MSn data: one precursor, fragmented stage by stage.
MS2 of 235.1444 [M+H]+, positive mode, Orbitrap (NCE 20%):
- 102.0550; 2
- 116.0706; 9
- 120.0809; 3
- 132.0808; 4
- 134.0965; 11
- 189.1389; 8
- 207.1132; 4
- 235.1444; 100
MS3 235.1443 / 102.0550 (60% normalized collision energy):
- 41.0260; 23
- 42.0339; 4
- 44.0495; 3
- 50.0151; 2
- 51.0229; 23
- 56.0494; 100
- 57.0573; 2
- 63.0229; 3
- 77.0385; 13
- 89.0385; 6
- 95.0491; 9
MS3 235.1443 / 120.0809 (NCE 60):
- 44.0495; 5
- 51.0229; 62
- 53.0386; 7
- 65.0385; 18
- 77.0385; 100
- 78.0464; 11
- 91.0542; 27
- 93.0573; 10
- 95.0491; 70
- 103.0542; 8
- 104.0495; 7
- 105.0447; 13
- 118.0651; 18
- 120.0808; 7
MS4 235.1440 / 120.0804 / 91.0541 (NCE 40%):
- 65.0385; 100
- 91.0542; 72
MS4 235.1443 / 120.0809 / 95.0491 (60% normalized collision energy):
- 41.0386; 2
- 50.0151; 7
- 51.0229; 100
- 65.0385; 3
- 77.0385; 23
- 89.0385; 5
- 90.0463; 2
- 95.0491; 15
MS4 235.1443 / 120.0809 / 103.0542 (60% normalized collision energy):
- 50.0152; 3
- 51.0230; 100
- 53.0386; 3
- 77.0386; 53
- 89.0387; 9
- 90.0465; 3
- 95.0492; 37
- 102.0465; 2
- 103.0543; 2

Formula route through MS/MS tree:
C13H19N2O2+, minus C9H11N gives C4H8NO2+
C13H19N2O2+, minus C5H9NO2 gives C8H10N+, minus CH3N gives C7H7+
C13H19N2O2+, minus C5H9NO2 gives C8H10N+, minus H3N gives C8H7+
- What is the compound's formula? C13H18N2O2
- Report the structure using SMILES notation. O=C(O)CN1CCCN(c2ccccc2)CC1
